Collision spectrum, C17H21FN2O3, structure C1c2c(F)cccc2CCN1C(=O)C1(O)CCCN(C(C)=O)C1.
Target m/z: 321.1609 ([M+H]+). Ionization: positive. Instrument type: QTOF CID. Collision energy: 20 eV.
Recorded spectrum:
100.077 [5]; 110.061 [7]; 128.071 [4]; 142.087 [16]; 150.072 [9]
152.071 [5]; 152.088 [36]; 178.067 [26]; 261.140 [24]; 279.151 [42]
303.151 [10]; 321.161 [100]
